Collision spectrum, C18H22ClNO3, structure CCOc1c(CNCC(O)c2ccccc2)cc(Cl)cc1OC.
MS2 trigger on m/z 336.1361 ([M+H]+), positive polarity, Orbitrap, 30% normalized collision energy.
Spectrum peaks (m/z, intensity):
199.0521 , 100 (C10H12ClO2+) | 171.0207 , 79 (C8H8ClO2+) | 141.0101 , 34 (C7H6ClO+) | 169.0415 , 32 (C9H10ClO+) | 143.0258 , 21 (C7H8ClO+) | 170.0130 , 21 (C8H7ClO2+) | 184.0287 , 10 (C9H9ClO2+) | 120.0807 , 6 (C8H10N+) | 169.0052 , 5 (C8H6ClO2+) | 318.1263 , 4 (C18H21ClNO2+) | 141.0464 , 3 (C8H10Cl+)
